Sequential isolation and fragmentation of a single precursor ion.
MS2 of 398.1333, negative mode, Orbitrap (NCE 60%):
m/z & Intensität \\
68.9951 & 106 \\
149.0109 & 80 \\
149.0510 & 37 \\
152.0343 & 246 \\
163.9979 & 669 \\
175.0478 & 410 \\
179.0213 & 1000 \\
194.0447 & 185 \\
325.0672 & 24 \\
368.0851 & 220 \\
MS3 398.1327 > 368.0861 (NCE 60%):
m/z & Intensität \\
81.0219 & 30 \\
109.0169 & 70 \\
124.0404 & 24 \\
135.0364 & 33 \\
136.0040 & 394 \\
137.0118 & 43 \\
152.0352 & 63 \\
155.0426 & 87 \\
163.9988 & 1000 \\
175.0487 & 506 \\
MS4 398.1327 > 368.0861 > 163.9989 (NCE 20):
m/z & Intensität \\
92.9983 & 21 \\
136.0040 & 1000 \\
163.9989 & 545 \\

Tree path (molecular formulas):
C18H19F3N3O4- -(C2H6)-> C16H13F3N3O4-
Fragmented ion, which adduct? [M-H]-. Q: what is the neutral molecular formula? C18H20F3N3O4. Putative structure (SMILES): COc1cc(NC(=O)Cn2nc(C(F)(F)F)c3c2CCC3)cc(OC)c1OC. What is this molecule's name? 2-[3-(trifluoromethyl)-5,6-dihydrocyclopenta[c]pyrazol-1(4H)-yl]-N-(3,4,5-trimethoxyphenyl)acetamide.
